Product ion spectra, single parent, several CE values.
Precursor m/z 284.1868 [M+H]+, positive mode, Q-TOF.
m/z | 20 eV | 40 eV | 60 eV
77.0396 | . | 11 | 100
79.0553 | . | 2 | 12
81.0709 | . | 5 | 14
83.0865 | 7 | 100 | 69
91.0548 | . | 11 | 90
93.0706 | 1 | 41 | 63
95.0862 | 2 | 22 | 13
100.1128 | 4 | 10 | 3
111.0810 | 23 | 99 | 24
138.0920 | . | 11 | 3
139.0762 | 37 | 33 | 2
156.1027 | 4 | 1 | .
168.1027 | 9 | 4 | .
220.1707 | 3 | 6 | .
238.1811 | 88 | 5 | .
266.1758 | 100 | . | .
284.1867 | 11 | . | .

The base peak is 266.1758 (C15H24NO3+) when the collision energy is low and 77.0396 (C6H5+) when it is high.
{"fragments": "266.1758 C15H24NO3+, 238.1811 C14H24NO2+, 139.0762 C8H11O2+, 138.0920 C8H12NO+, 111.0810 C7H11O+, 100.1128 C6H14N+, 95.0862 C7H11+, 93.0706 C7H9+", "formula": "C15H25NO4", "smiles": "CCC(CC)(CNC(=O)C12CCCC1OCC2)C(=O)O", "name": "rac-2-({[(3aR,6aS)-hexahydro-2H-cyclopenta[b]furan-3a-yl]formamido}methyl)-2-ethylbutanoic acid"}
